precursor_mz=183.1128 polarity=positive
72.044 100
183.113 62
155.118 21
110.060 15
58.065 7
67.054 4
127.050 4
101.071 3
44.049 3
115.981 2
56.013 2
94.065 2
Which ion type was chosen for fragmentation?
[M+H-H2O]+
What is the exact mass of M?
200.1161
Molecular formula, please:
C9H16N2O3
Composition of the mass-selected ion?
C9H15N2O2+
Unsaturation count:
3
Which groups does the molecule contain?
carboxylic acid; urea; piperidine
Predicted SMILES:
CN(C)C(=O)N1CCCC(C(=O)O)C1
Which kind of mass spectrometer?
Orbitrap ID-X
Collision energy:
stepped or merged NCE 20/30/60
